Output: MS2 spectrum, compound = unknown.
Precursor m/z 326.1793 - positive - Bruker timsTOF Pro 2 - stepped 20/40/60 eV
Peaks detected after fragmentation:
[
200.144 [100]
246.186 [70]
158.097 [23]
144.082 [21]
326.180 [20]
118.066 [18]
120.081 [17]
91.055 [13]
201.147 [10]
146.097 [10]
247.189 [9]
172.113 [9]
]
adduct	[M+H]+
formula	C17H27NO3S
smiles	CCOC1CCC(CNc2ccccc2CS(C)(=O)=O)CC1
name	N-[(4-ethoxycyclohexyl)methyl]-2-(methanesulfonylmethyl)aniline
